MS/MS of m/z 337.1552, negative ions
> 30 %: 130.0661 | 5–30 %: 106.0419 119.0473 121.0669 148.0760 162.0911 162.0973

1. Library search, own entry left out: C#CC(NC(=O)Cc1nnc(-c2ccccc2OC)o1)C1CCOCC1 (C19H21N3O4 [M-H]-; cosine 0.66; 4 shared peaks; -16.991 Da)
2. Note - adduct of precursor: [M-H]-
3. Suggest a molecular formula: C20H22N2O3
4. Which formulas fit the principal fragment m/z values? 148.0760 C9H10NO-, 130.0661 C9H8N-, 106.0419 C7H6O-
5. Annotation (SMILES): CC(NC(=O)NC1c2ccccc2CC1O)C1COc2ccccc21
6. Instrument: Bruker timsTOF Pro 2
7. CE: 40 eV
8. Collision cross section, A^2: 183.9
